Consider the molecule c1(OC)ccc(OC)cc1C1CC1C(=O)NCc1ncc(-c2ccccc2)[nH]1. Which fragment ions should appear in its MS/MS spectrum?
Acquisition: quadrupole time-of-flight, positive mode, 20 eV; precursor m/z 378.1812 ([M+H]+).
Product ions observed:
# BIG PEAKS [> 30 %]
157.077 [C10H9N2+] / 174.103 [C10H12N3+] / 177.092 [C11H13O2+] / 378.182 [C22H24N3O3+]
# MID-SIZE PEAKS [5–30 %]
205.087 [C12H13O3+]
# SMALL PEAKS [≤ 5 %]
145.076 [C9H9N2+] / 222.114 [C12H16NO3+]
